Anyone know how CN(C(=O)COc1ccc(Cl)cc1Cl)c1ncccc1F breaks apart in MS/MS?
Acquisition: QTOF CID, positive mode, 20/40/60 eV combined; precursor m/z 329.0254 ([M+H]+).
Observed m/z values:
96.0249 = 11 "C5H3FN+", 98.0406 = 8 "C5H5FN+", 111.0002 = 3 "C6H4Cl+", 111.0483 = 4, 112.0539 = 8, 113.0519 = 5 "C5H6FN2+", 119.0609 = 4 "C7H7N2+", 125.0514 = 18 "C6H6FN2+", 127.0667 = 4 "C6H8FN2+", 139.0671 = 36 "C7H8FN2+", 144.9610 = 3 "C6H3Cl2+", 146.9766 = 2 "C6H5Cl2+", 167.0620 = 100, 174.9715 = 6 "C7H5Cl2O+", 329.0256 = 4 "C14H12Cl2FN2O2+"
